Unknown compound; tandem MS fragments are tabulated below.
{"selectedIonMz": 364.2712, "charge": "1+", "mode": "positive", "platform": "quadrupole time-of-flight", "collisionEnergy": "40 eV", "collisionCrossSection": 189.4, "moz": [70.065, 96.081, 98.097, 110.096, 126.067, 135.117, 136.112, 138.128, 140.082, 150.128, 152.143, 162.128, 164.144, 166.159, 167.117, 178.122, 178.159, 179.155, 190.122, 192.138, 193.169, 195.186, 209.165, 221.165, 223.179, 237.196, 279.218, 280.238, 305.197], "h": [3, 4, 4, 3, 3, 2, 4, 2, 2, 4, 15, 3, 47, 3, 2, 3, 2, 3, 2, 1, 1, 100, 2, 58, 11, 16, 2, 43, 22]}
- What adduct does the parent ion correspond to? [M+H]+
- Elemental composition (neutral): C19H33N5O2
- SMILES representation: Cc1noc(CN2CCC(C3CCCCCN3C(=O)NC(C)C)CC2)n1
- Compound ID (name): 2-{1-[(3-methyl-1,2,4-oxadiazol-5-yl)methyl]piperidin-4-yl}-N-(propan-2-yl)azepane-1-carboxamide
